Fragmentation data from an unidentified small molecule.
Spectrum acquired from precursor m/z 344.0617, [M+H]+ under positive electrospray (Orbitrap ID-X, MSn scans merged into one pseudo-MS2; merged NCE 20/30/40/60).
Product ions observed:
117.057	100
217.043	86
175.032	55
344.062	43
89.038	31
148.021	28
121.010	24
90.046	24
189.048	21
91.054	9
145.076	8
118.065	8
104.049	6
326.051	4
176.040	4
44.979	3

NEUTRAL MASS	343.0546
PRECURSOR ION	C17H15ClN3OS+
FRAGMENTS	217.043 C11H9N2OS+, 175.032 C9H7N2S+, 117.057 C8H7N+
FORMULA	C17H14ClN3OS
SMILES	O=C(CSc1ncc(-c2ccccc2)[nH]1)Nc1cccc(Cl)c1
